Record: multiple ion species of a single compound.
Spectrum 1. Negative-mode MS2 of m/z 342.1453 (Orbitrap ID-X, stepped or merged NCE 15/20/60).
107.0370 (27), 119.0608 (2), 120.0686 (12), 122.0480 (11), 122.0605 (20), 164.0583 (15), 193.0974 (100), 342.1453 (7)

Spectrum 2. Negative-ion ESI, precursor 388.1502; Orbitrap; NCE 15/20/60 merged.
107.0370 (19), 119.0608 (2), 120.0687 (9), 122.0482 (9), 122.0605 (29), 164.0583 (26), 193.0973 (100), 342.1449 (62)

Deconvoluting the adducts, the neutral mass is 343.1526 from 342.1453 as [M-H]-; 343.1520 from 388.1502 as [M+HCOO]-.
formula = C18H21N3O4
fragments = from the [M+HCOO]- precursor, 342.1449 C18H20N3O4-; 193.0973 C10H13N2O2-; 164.0583 C8H8N2O2-; 122.0605 C7H8NO-; 107.0370 C6H5NO-
smiles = CCOC(=O)c1cc(NC(=O)Nc2cccc(OC)c2)c(C)nc1C
